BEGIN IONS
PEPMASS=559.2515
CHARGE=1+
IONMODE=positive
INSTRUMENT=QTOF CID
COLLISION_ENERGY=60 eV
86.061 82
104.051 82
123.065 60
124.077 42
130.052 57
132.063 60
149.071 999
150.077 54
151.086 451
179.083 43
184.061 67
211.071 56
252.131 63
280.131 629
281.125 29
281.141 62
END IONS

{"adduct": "[2M+H]+", "formula": "C13H17N3O4", "groups": "carboxylic acid; amide; morpholine; pyrimidine", "name": "4-[4-(propan-2-yl)pyrimidine-5-carbonyl]morpholine-2-carboxylic acid", "smiles": "CC(C)c1ncncc1C(=O)N1CCOC(C(=O)O)C1"}
